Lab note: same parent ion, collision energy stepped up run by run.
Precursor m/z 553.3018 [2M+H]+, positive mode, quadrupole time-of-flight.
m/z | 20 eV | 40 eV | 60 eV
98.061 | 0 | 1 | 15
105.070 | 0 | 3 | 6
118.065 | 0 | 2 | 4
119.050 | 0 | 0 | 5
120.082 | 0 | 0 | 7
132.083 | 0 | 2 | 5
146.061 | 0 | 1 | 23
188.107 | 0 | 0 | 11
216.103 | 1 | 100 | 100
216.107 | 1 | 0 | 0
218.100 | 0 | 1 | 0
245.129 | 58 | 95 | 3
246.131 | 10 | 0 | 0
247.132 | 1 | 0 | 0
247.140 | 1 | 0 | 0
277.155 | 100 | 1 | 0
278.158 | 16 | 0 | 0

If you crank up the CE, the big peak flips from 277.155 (C15H21N2O3+) to 216.103 (C13H14NO2+).
Question: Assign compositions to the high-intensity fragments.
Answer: 277.155 C15H21N2O3+; 245.129 C14H17N2O2+; 216.103 C13H14NO2+; 146.061 C9H8NO+; 98.061 C5H8NO+
Question: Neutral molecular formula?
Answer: C15H20N2O3
Question: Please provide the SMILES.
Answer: COCc1ccccc1CNC(=O)C1(C)CNC(=O)C1
